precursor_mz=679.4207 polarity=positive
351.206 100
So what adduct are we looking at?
[2M+Na]+
Deduce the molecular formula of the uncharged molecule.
C20H28N2O2
Instrument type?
Bruker timsTOF Pro 2
Collision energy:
stepped 20/40/60 eV
CCS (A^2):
264.3
